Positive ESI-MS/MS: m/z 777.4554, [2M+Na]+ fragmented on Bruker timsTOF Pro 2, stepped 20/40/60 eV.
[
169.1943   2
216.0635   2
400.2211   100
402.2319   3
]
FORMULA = C20H31N3O4
FRAGMENTS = 400.2211 C20H31N3NaO4+
RDBE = 7
SMILES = COc1cc(CNC(=O)N2CCC(CN3CCOCC3)CC2)cc(OC)c1
